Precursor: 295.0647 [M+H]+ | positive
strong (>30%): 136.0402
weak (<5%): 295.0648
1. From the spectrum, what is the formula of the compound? C14H12ClFN2O2
2. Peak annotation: 136.0402 C7H6NO2+
3. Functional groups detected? amide, benzene ring, pyridine, aryl fluoride, aryl chloride
4. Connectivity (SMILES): Cc1ccc(C(=O)N(C)c2ccc(F)c(Cl)c2)c(=O)[nH]1
5. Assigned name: N-(3-chloro-4-fluorophenyl)-N,6-dimethyl-2-oxo-1,2-dihydropyridine-3-carboxamide
6. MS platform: Bruker timsTOF Pro 2
7. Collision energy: 20 eV
8. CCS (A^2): 161.8
